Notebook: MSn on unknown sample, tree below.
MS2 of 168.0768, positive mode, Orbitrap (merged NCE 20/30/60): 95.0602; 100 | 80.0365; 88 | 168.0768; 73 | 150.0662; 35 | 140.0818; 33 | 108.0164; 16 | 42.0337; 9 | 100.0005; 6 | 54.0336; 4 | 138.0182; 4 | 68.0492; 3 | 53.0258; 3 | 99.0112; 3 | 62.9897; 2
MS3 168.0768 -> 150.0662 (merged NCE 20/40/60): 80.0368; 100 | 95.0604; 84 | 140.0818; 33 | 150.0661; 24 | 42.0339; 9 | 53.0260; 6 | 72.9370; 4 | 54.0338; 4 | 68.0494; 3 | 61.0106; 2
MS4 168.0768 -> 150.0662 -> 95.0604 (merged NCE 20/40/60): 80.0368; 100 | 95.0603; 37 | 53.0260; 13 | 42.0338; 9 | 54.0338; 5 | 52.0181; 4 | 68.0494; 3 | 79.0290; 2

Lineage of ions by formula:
C7H10N3O2+ -(H2O)-> C7H8N3O+ -(C2HNO)-> C5H7N2+
What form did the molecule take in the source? [M+H]+. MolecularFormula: C7H9N3O2. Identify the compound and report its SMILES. CN(C)c1cnc(C(=O)O)cn1. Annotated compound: 5-(dimethylamino)pyrazine-2-carboxylic acid.
